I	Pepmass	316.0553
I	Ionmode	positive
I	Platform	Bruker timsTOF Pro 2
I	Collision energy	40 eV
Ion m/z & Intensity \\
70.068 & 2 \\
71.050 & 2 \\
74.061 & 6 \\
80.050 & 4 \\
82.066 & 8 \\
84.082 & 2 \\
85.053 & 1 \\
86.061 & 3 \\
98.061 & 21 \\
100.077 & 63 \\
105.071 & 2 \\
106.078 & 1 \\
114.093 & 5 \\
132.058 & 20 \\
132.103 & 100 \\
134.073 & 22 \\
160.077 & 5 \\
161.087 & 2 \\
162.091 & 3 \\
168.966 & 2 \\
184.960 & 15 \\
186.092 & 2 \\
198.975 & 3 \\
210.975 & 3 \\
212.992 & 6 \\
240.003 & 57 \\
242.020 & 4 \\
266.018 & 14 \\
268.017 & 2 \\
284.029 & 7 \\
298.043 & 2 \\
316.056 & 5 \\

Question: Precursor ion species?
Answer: [M+H]+
Question: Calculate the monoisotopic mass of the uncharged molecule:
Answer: 315.0470
Question: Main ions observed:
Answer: 266.018 C12H13BrNO+, 240.003 C10H11BrNO+, 184.960 C7H6BrO+, 134.073 C9H10O+, 132.103 C6H14NO2+, 132.058 C9H8O+, 100.077 C5H10NO+, 98.061 C5H8NO+
Question: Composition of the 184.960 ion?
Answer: C7H6BrO+
Question: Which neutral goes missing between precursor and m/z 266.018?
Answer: CH6O2
Question: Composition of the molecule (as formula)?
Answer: C13H18BrNO3
Question: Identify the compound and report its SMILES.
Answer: O(C)CC(O)CN1CCOc2ccc(Br)cc2C1
